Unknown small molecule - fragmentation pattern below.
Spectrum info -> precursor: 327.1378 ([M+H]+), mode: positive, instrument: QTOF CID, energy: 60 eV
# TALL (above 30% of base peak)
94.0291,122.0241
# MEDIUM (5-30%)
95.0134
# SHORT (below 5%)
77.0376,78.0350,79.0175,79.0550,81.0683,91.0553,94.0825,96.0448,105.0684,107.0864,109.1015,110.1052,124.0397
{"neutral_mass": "326.1300", "precursor_ion": "C15H23N2O4S+", "fragments": "124.0397 C6H6NO2+; 122.0241 C6H4NO2+; 107.0864 C8H11+; 95.0134 C5H3O2+; 94.0291 C5H4NO+; 79.0550 C6H7+; 77.0376 C6H5+", "formula": "C15H22N2O4S", "rdbe": "6", "groups": "amide; sulfonamide; furan", "smiles": "CS(=O)(=O)NCc1ccc(C(=O)NCC2(C3CC3)CCC2)o1"}
